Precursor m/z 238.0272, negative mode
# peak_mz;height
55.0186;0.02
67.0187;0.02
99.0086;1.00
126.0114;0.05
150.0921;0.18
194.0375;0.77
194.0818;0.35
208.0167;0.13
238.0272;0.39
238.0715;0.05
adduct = [M-H]-
candidate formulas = C10H10NO4P (-1.1 ppm), C11H10ClNO3 (-1.9 ppm), C7H8F3N3OS (+1.9 ppm); 10 CHNOPSFCl formulas within 5 ppm
formula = C11H10ClNO3
fragments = 208.0167 C10H7ClNO2-, 194.0375 C10H9ClNO-, 126.0114 C6H5ClN-, 99.0086 C4H3O3-
smiles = Clc1cccc(N2CC(C(=O)O)CC2=O)c1
instrument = Orbitrap ID-X
collision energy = 20% (normalized)
